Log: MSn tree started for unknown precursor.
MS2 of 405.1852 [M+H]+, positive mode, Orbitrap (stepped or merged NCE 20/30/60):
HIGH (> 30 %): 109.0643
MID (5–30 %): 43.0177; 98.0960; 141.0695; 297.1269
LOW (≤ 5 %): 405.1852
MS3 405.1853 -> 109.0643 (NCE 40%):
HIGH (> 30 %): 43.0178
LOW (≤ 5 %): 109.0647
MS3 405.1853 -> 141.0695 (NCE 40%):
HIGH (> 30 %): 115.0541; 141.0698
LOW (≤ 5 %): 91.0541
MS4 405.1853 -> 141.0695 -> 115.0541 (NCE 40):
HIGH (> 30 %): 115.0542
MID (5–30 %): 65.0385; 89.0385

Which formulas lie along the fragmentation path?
C21H29N2O4S+ -(C14H20N2O3S)-> C7H9O+
{"formula": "C21H28N2O4S", "smiles": "CC(=O)c1cccc(S(=O)(=O)NCC2CCN(Cc3cc(C)oc3C)CC2)c1"}
